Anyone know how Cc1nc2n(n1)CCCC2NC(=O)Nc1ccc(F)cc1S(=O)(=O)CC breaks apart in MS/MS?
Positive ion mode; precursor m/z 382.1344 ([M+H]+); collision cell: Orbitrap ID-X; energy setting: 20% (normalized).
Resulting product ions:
m/e                   Relative intensity %  annotation
=================================================================
136.0869              22                    C7H10N3+
153.1133              100                   C7H13N4+
179.0927              31                    C8H11N4O+
382.1339              18                    C16H21FN5O3S+
